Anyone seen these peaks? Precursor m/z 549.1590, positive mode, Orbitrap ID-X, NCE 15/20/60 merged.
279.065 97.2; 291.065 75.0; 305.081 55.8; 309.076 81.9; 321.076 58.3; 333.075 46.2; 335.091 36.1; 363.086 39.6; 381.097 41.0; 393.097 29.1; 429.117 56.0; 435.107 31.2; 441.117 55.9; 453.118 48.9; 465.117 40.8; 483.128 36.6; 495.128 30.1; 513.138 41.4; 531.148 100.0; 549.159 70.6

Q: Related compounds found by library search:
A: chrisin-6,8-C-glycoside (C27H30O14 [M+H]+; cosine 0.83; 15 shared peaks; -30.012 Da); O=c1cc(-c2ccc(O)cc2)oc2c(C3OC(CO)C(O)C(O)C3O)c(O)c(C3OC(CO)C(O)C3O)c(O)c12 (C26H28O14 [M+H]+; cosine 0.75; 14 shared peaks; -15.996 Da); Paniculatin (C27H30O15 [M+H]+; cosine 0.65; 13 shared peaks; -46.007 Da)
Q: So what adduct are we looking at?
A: [M+H]+
Q: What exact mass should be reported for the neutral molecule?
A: 548.1530
Q: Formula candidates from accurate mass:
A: C36H24ClF3 (-0.3 ppm), C20H24ClF3N8O5 (+1.3 ppm), C26H28O13 (-2.3 ppm), C18H36Cl2F2N2O8S (-3.7 ppm), C29H26F5O3P (-4.1 ppm); 339 CHNOPSFCl formulas within 5 ppm
Q: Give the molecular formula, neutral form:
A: C26H28O13
Q: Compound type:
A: Phenylpropanoids and polyketides > Flavonoids > Flavonoid glycosides
Q: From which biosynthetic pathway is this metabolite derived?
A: Shikimates and Phenylpropanoids > Flavonoids
Q: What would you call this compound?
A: Chrysin 6-C-glucoside 8-C-arabinoside
Q: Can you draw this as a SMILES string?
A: O=c1cc(-c2ccccc2)oc2c(C3OCC(O)C(O)C3O)c(O)c(C3OC(CO)C(O)C(O)C3O)c(O)c12
Q: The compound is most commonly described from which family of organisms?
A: Lamiaceae
